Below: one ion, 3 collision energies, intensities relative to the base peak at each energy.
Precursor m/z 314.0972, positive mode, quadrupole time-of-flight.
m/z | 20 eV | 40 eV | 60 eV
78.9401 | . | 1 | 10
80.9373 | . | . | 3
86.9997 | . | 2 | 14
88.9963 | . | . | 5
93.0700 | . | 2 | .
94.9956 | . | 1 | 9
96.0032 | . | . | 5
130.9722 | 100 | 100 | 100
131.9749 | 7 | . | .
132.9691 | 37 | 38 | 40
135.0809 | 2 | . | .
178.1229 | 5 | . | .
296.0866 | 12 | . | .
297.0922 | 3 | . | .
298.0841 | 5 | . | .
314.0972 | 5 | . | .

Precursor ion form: [M+H]+. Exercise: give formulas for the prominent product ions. 296.0866 C15H19ClNOS+; 130.9722 C5H4ClS+. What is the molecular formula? C15H20ClNO2S. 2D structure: c1cc(Cl)sc1CN(C)C(=O)CC1CC(O)C12CCC2.
